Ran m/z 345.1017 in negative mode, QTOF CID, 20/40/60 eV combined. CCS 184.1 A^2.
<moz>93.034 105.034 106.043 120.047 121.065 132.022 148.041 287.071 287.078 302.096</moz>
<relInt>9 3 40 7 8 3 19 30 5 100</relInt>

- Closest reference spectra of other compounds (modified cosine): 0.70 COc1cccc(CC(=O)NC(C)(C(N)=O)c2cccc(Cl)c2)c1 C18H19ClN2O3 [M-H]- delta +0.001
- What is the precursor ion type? [M-H]-
- Possible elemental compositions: C18H19ClN2O3 (+1.6 ppm), C16H16ClFN6 (-5.6 ppm), C10H16FN8O3P (+6.6 ppm), C13H16F6N2O2 (-7.6 ppm); 89 CHNOPSFCl formulas within 10 ppm
- Provide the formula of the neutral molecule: C18H19ClN2O3
- Predicted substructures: amide; methoxy; benzene ring; aryl chloride
- Best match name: 2-(3-chlorophenyl)-2-[2-(4-methoxyphenyl)acetamido]propanamide
- Canonical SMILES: COc1ccc(CC(=O)NC(C)(C(N)=O)c2cccc(Cl)c2)cc1
